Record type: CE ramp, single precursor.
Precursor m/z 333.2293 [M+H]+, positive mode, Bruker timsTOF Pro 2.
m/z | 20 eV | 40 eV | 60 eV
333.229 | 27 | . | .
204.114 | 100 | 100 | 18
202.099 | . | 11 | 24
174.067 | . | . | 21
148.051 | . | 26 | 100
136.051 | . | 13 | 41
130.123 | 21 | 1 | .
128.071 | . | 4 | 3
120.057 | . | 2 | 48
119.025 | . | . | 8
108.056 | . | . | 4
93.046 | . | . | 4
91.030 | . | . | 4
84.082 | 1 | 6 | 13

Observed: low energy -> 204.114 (C11H14N3O+) base peak; high energy -> 148.051 (C7H6N3O+) base peak.
1. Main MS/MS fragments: 204.114 C11H14N3O+; 202.099 C11H12N3O+; 174.067 C9H8N3O+; 148.051 C7H6N3O+; 136.051 C6H6N3O+; 130.123 C7H16NO+; 120.057 C6H6N3+; 84.082 C5H10N+
2. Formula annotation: C18H28N4O2
3. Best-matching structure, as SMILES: CCOC1CCCN(C(=O)Nc2cccnc2N2CCCCC2)C1
4. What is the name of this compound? 3-ethoxy-N-[2-(piperidin-1-yl)pyridin-3-yl]piperidine-1-carboxamide
